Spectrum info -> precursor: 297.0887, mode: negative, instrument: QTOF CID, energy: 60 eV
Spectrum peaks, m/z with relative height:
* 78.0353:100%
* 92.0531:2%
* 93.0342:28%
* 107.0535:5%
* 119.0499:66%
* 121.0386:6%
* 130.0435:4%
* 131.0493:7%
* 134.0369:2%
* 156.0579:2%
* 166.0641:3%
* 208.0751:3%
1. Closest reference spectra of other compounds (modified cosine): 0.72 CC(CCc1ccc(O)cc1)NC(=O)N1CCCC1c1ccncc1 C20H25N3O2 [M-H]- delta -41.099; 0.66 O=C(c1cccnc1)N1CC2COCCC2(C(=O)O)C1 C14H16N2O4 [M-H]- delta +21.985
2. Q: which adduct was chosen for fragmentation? [M-H]-
3. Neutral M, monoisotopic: 298.0954
4. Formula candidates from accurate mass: C9H20ClN4O3P (-0.6 ppm), C16H14N2O4 (+2.1 ppm), C9H16F6N2S (+7.2 ppm); 43 CHNOPSFCl formulas within 10 ppm
5. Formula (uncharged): C16H14N2O4
6. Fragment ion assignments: 208.0751 C14H10NO-, 131.0493 C9H7O-, 130.0435 C9H6O-, 121.0386 C6H5N2O-, 119.0499 C8H7O-, 93.0342 C6H5O-, 78.0353 C5H4N-
7. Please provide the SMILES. O=C(NC1COc2ccccc2C1)c1ccc(C(=O)O)nc1
